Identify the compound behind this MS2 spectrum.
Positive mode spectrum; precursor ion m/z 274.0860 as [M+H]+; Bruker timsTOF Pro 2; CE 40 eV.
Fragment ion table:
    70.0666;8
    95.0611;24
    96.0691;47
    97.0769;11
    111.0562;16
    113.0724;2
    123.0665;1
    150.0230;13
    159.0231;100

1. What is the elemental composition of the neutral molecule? C10H15N3O4S
2. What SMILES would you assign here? Cc1c(S(=O)(=O)N2CCCC2C(=O)O)cnn1C
3. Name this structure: 1-[(1,5-dimethyl-1H-pyrazol-4-yl)sulfonyl]pyrrolidine-2-carboxylic acid
